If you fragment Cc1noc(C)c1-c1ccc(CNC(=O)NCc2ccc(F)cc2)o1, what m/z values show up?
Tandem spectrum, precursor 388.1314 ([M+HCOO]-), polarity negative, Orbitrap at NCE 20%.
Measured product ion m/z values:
44.998 999
191.083 80
342.126 52
